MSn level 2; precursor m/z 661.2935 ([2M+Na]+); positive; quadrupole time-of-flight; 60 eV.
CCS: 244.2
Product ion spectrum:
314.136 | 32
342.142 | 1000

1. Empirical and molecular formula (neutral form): C16H21N3O4
2. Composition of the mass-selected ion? C32H42N6NaO8+
3. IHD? 8
4. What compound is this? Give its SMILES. COc1ccc(CN(C)C(=O)CCCc2nc(C)no2)cc1O
